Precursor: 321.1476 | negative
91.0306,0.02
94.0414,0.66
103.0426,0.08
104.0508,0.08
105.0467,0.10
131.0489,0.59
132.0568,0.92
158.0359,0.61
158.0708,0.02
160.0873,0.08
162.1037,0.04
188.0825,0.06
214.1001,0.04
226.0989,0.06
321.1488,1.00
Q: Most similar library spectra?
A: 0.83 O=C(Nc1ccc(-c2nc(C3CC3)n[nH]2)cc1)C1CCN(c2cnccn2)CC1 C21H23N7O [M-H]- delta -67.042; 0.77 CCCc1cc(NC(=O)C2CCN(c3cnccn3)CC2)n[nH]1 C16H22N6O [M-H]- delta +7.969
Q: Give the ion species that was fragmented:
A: [M-H]-
Q: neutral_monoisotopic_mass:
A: 322.1542
Q: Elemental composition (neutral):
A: C17H18N6O
Q: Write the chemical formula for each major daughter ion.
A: 226.0989 C13H12N3O-, 188.0825 C10H10N3O-, 162.1037 C9H12N3-, 160.0873 C9H10N3-, 158.0359 C8H4N3O-, 132.0568 C7H6N3-, 105.0467 C6H5N2-, 94.0414 C4H4N3-
Q: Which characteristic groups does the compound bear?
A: amide; benzene ring; piperidine; pyrazole
Q: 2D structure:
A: O=C(Nc1ccc2[nH]ncc2c1)C1CCN(c2cnccn2)CC1
Q: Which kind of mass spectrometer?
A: Bruker timsTOF Pro 2
Q: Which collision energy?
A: 40 eV
Q: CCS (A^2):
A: 184.9
